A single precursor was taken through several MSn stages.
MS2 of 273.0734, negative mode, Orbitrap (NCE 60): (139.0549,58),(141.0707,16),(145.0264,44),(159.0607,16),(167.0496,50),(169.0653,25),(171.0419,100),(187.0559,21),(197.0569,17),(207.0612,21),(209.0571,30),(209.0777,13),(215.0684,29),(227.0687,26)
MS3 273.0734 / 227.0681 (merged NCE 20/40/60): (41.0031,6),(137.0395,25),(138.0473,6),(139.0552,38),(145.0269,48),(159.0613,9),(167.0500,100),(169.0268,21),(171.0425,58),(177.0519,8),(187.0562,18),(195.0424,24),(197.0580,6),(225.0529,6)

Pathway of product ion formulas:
C13H12F3O3-, minus CH2O2 gives C12H10F3O-
Q: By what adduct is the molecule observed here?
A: [M-H]-
Q: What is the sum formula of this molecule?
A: C13H13F3O3
Q: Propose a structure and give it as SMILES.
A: O=C(O)C1(c2cccc(C(F)(F)F)c2)CCOCC1
